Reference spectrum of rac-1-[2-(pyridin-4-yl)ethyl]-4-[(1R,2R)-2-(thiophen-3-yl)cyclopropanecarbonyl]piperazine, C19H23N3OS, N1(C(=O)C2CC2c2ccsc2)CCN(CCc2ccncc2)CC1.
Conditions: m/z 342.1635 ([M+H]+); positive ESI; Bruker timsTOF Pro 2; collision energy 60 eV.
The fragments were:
| m/z | rel. int. | ion |
|---|---|---|
| 70.0649 | 63 | C4H8N+ |
| 77.0388 | 96 | C6H5+ |
| 79.0545 | 251 | C6H7+ |
| 89.0389 | 107 | C7H5+ |
| 97.0109 | 61 | C5H5S+ |
| 99.0922 | 119 | C5H11N2+ |
| 107.0492 | 188 | C7H7O+ |
| 118.0419 | 43 |  |
| 123.0272 | 999 | C7H7S+ |
| 133.0109 | 690 | C8H5S+ |
| 135.0095 | 24 |  |
| 150.0136 | 54 |  |
| 151.0217 | 617 | C8H7OS+ |
CCS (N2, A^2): 172.2
